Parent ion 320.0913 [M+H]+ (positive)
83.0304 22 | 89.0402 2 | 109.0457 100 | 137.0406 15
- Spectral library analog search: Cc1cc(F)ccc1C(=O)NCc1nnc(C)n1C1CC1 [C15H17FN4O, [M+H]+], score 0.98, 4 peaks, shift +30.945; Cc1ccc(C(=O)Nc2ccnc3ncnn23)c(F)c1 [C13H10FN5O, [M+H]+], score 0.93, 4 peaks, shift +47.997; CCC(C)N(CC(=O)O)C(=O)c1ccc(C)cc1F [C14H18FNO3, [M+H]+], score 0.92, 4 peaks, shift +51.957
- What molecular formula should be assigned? C14H13F4NO3
- Which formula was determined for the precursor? C14H14F4NO3+
- Annotate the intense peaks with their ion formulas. 137.0406 C5H7F2O2+, 109.0457 C4H7F2O+
- What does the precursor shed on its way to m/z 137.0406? C9H7F2NO
- Translate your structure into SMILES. Cc1c(F)cccc1C(=O)N1CCC(C(=O)O)(C(F)(F)F)C1
- MS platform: Bruker timsTOF Pro 2
- Collision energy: 60 eV
